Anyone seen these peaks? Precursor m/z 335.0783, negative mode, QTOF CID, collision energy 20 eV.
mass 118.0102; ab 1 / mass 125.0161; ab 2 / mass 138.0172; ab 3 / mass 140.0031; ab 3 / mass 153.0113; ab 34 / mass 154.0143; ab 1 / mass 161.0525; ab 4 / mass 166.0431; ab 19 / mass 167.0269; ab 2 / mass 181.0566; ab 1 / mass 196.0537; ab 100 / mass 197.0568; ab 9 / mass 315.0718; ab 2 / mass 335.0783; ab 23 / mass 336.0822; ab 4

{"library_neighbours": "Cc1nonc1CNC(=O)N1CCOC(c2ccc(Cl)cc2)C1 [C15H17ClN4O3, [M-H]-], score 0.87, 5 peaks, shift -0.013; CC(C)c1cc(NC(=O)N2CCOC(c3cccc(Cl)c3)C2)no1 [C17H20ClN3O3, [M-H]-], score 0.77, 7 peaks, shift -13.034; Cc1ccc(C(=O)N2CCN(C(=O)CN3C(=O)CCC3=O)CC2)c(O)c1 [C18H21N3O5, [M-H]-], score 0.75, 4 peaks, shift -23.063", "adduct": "[M-H]-", "formula": "C14H16ClF3N2O2", "precursor_ion": "C14H15ClF3N2O2-", "fragments": "196.0537 C10H11ClNO-; 166.0431 C9H9ClN-; 153.0113 C8H6ClO-; 140.0031 C7H5ClO-", "smiles": "CC(NC(=O)N1CCOC(c2ccc(Cl)cc2)C1)C(F)(F)F"}
